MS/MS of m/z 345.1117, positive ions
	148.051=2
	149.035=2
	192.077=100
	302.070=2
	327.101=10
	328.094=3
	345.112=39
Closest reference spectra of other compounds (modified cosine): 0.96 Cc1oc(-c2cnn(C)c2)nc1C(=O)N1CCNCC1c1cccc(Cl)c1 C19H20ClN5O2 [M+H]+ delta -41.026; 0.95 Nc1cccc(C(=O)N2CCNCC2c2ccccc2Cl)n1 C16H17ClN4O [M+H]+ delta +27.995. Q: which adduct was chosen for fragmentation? [M+H]+. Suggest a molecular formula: C17H17ClN4O2. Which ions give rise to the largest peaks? 327.101 C17H16ClN4O+; 192.077 C9H10N3O2+. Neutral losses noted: H2O (water) to 327.101. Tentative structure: c1(C(N)=O)ccc(C(=O)N2CCNCC2c2ccccc2Cl)nc1. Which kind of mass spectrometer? Bruker timsTOF Pro 2. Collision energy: 20 eV. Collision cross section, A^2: 181.9.
